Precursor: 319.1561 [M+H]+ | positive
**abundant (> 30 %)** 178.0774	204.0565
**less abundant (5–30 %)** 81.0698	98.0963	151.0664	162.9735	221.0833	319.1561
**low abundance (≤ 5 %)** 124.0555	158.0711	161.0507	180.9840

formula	C16H19FN4O2
precursor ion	C16H20FN4O2+
fragments	221.0833 C10H10FN4O+; 204.0565 C10H7FN3O+; 178.0774 C9H9FN3+
groups	alcohol, urea, benzene ring, pyrazole, aryl fluoride
smiles	O=C(Nc1cnn(-c2ccccc2F)c1)NC1CCC(O)CC1
name	3-[1-(2-fluorophenyl)-1H-pyrazol-4-yl]-1-[(1r,4r)-4-hydroxycyclohexyl]urea
instrument	Orbitrap ID-X
collision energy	30% (normalized)
